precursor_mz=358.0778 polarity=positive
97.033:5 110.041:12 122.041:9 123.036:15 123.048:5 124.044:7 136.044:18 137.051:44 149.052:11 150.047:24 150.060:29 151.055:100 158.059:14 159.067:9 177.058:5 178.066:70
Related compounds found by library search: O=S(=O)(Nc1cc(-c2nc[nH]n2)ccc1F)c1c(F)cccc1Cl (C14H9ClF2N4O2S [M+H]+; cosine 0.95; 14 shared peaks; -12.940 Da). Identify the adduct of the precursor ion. [M+H]+. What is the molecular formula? C16H12FN5O2S. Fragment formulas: 177.058 C8H6FN4+; 159.067 C8H7N4+; 110.041 C6H5FN+. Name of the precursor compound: 2-cyano-N-[2-fluoro-5-(1H-1,2,4-triazol-3-yl)phenyl]-3-methylbenzene-1-sulfonamide. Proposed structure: Cc1cccc(S(=O)(=O)Nc2cc(-c3nc[nH]n3)ccc2F)c1C#N. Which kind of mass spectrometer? Bruker timsTOF Pro 2. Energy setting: 60 eV. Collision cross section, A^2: 176.4.
